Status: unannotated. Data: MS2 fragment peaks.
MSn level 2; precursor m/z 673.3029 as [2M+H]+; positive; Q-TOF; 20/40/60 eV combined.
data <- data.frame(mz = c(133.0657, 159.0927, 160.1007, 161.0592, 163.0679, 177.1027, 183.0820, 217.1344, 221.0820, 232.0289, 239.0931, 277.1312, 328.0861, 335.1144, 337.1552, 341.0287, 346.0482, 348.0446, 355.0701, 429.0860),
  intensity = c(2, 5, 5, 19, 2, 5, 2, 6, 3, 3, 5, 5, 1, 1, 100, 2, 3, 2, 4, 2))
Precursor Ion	C40H41N4O6+
Formula	C20H20N2O3
Rdbe	12
Groups	amide, lactam, benzene ring
Smiles	CN1C(=O)CCN(C(=O)c2ccccc2OC2CC2)c2ccccc21
Name	5-(2-cyclopropoxybenzoyl)-1-methyl-2,3,4,5-tetrahydro-1H-1,5-benzodiazepin-2-one
